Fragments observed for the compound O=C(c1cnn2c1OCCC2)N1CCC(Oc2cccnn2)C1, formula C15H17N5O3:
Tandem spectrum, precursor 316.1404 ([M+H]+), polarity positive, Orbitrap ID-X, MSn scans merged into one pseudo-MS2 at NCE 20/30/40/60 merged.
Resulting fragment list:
mz,intensity,formula
55.0290,393,C2H3N2+
56.0494,24,C3H6N+
82.0649,27,C5H8N+
96.0442,26,C5H6NO+
123.0187,795,C5H3N2O2+
125.0708,21,C6H9N2O+
151.0501,999,C7H7N2O2+
192.0767,22,C9H10N3O2+
220.1080,257,C11H14N3O2+
316.1402,100,C15H18N5O3+
